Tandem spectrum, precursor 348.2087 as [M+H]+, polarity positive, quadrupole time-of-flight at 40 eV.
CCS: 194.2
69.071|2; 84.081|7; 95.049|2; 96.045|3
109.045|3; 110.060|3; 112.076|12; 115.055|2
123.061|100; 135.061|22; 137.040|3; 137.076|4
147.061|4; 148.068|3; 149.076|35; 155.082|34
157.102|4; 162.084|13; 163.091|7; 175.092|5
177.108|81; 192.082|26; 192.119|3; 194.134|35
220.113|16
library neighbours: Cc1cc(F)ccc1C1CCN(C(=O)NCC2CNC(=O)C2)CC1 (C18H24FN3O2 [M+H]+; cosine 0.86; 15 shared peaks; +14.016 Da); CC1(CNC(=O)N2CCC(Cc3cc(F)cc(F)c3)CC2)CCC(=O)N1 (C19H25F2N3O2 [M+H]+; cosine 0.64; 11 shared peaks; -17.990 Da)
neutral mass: 347.2009
formula: C19H26FN3O2
precursor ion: C19H27FN3O2+
diagnostic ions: 84.081 = tetrahydropyridinium (piperidine type)
smiles: Cc1cc(F)ccc1C1CCN(C(=O)NCC2(C)CCC(=O)N2)CC1
